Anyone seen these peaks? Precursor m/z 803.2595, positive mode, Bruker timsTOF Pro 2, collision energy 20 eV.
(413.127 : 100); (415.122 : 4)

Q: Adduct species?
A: [2M+Na]+
Q: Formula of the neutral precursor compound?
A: C18H22N4O4S
